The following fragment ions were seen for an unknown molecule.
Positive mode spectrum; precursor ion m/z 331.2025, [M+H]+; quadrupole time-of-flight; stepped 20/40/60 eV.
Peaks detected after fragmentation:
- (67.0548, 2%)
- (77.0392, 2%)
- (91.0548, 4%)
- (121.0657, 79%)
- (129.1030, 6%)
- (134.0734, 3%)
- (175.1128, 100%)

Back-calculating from [M+H]+, 331.2025 - 1.0073 yields a neutral mass of 330.1952 Da.
10 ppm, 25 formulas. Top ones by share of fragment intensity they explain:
C12H26N8OS +0.6 ppm, 100%
C19H26N2O3 +2.7 ppm, 100%
C13H27N6O2P +5.8 ppm, 100%
Equal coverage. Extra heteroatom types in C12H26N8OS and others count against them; C19H26N2O3 stands (+2.7 ppm, RDBE 8).
Working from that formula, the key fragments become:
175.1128 C12H15O+, loss of C7H12N2O2
129.1030 C6H13N2O+, loss of C13H14O2
121.0657 C8H9O+, loss of C11H18N2O2
91.0548 C7H7+, loss of C12H20N2O3
Bond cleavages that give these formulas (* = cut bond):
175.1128 *C1(c2ccc(OC)cc2)CCCC1
129.1030 *N1CCN(C(C)=O)CC1
Structure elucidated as COc1ccc(C2(C(=O)N3CCN(C(C)=O)CC3)CCCC2)cc1; its formula is C19H26N2O3.
